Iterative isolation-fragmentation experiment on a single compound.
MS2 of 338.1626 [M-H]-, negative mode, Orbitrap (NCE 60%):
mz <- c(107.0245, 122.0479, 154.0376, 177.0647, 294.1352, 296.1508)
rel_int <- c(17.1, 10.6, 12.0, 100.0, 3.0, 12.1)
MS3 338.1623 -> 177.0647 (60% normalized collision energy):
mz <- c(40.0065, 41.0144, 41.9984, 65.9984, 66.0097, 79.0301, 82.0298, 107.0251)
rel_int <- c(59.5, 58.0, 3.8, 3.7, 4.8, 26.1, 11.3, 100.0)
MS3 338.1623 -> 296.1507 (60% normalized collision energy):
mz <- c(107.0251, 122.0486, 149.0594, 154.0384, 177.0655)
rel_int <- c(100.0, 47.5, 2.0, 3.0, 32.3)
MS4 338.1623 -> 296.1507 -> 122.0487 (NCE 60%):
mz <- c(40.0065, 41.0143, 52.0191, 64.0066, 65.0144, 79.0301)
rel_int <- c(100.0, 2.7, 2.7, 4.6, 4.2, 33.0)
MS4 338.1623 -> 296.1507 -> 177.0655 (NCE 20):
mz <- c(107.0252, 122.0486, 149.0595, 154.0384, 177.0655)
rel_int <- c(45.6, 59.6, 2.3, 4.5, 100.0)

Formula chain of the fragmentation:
C18H20N5O2- -(C11H13O)-> C7H7N5O-
C18H20N5O2- -(C2H2O)-> C16H18N5O- -(C9H11)-> C7H7N5O-
Which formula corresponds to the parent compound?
C18H21N5O2
Deduced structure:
CCc1ccc(CN(C(C)=O)c2nc3nc(C)c(C)c(=O)n3[nH]2)cc1
Name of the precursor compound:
N-{5,6-DIMETHYL-7-OXO-4H,7H-[1,2,4]TRIAZOLO[1,5-A]PYRIMIDIN-2-YL}-N-[(4-ETHYLPHENYL)METHYL]ACETAMIDE
